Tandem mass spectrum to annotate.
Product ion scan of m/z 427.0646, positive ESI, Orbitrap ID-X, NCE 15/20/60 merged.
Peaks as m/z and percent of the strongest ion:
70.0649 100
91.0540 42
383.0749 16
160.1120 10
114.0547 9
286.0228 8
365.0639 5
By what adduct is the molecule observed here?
[M+H]+
Calc. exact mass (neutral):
426.0579
Give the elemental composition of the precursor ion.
C21H20BrN2O3+
Which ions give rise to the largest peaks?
383.0749 C20H20BrN2O+, 160.1120 C11H14N+, 114.0547 C5H8NO2+, 91.0540 C7H7+, 70.0649 C4H8N+
State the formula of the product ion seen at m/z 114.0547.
C5H8NO2+
Neutral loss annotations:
CO2 (carbon dioxide) to 383.0749
Which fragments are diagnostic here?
91.0540 = benzyl/tropylium; 70.0649 = pyrrolinium (proline/pyrrolidine immonium)
Top-ranked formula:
C21H19BrN2O3
Rings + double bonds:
13
Predicted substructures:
ketone, carbamate, benzene ring, indole, pyrrolidine, aryl bromide
Compound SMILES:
O=C(c1c[nH]c2ccc(Br)cc12)C1CCCN1C(=O)OCc1ccccc1
